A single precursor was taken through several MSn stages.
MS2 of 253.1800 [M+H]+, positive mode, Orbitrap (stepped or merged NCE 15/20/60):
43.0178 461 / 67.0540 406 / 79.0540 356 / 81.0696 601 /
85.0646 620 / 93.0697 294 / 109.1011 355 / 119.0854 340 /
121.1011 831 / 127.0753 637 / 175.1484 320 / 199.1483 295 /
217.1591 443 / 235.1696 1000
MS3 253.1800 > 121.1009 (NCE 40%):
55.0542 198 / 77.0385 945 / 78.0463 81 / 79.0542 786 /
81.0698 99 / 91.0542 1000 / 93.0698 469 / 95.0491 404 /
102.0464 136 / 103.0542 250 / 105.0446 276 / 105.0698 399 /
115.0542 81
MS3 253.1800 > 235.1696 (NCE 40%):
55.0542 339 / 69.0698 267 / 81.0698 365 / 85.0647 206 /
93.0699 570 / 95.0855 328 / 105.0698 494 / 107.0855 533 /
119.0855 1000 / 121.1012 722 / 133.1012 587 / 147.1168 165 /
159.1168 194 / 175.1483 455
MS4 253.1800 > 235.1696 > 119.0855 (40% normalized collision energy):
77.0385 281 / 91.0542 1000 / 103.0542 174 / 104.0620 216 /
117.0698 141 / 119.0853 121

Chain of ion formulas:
C15H25O3+ -(C6H12O3)-> C9H13+
C15H25O3+ -(H2O)-> C15H23O2+ -(C6H12O2)-> C9H11+
Which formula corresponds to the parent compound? C15H24O3
What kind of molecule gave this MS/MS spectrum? Lipids and lipid-like molecules > Fatty Acyls > Fatty acids and conjugates
Structure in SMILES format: C=C(C=CC(CCC(=O)O)C(C)C)CCC(C)=O
Best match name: (4S)-7-methylidene-10-oxo-4-(propan-2-yl)undec-5-enoic acid
